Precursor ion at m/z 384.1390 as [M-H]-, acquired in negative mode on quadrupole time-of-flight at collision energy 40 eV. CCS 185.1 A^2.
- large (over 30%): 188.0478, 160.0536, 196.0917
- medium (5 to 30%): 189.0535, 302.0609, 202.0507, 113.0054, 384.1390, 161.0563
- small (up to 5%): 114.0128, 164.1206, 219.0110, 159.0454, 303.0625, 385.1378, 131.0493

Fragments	302.0609 C14H12N3O3S-; 196.0917 C9H14N3S-; 114.0128 C3H4N3S-
Formula	C20H23N3O3S
Groups	phenol; thioether; benzene ring
Smiles	Cc1c(O)ccc2c(CSc3nnc(C)n3C3CCCCC3)cc(=O)oc12
